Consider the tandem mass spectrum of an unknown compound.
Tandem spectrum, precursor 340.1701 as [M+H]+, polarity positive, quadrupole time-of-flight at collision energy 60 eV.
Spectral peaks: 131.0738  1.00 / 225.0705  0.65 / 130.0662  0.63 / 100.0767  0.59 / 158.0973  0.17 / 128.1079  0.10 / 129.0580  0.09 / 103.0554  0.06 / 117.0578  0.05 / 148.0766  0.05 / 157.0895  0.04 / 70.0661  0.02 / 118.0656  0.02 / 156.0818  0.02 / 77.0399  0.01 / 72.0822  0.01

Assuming [M+H]+, what neutral mass results? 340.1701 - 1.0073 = 339.1628 Da.
Elemental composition C16H25N3O3S (+3.4 ppm, RDBE 6), picked from 40 formulas within 10 ppm.
Fragment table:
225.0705 C10H13N2O2S+, loss of C6H13NO
158.0973 C11H12N+, loss of C5H14N2O3S
131.0738 C9H9N+, loss of C7H17N2O3S
130.0662 C9H8N+, loss of C7H18N2O3S
129.0580 C9H7N+, loss of C7H19N2O3S
128.1079 C7H14NO+, loss of C9H12N2O2S
117.0578 C8H7N+, loss of C8H19N2O3S
103.0554 C8H7+, loss of C8H19N3O3S
100.0767 C5H10NO+, loss of C11H16N2O2S; methylene-morpholinium
Fragment-to-structure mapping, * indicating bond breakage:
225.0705 *CN1CCc2ccc(S(=O)(=O)NC)cc21
158.0973 *CCCN1CCc2ccc(*)cc21
131.0738 *CN1CCc2ccc(*)cc21
130.0662 *CN1CCc2ccc(*)cc21
Verdict: CNS(=O)(=O)c1ccc2c(c1)N(CCCN1CCOCC1)CC2 (formula C16H25N3O3S).
